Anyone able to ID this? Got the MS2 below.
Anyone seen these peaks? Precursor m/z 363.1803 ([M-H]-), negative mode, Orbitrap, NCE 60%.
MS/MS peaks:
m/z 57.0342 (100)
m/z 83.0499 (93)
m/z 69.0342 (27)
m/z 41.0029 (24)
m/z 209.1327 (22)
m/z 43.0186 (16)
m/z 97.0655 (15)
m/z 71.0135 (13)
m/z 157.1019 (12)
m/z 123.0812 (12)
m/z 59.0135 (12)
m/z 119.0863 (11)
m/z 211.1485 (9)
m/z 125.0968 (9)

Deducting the [M-H]- adduct from the precursor gives 363.1803 + 1.0073 = 364.1876 Da.
There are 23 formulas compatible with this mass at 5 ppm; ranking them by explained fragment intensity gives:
C21H29FO2S +1.0 ppm, 100%
C20H28O6 -2.8 ppm, 100%
C16H24N6O4 +4.6 ppm, 100%
C13H25FN6O5 +1.5 ppm, 97%
C13H28N6O4S -4.7 ppm, 94%
Candidate C20H28O6 preferred (-2.8 ppm, RDBE 7); candidates such as C16H24N6O4 achieve the same coverage only with more heteroatom kinds.
Fragment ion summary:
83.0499 C5H7O-, loss of C15H20O5
69.0342 C4H5O-, loss of C16H22O5
57.0342 C3H5O-, loss of C17H22O5
43.0186 C2H3O-, loss of C18H24O5
41.0029 C2HO-, loss of C18H26O5
Assigned: Andrographic acid / C20H28O6 / C=C1CCC2C(C)(CO)C(O)CCC2(C)C1C=CC(=CC(=O)O)C(=O)O
Origin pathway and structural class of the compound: Terpenoids / Diterpenoids / Norlabdane diterpenoids
